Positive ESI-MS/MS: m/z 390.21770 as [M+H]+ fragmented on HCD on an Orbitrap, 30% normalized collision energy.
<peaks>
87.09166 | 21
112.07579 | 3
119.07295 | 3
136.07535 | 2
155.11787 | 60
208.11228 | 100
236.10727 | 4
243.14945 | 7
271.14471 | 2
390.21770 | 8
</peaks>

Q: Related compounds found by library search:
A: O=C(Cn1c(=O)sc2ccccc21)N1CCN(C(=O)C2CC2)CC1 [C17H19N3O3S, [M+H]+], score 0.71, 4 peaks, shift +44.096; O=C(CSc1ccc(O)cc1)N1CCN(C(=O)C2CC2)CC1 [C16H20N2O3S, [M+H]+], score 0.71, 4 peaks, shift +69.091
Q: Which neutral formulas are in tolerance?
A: C24H27N3O2 (+0.2 ppm), C14H33F2N5OS2 (+2.5 ppm), C22H32NO3P (-4.0 ppm); 31 CHNOPSFCl formulas within 5 ppm
Q: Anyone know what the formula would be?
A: C24H27N3O2
Q: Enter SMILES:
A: O=C(C1CC1)N1CCN(C(=O)C(c2ccccc2)N2CCc3ccccc32)CC1
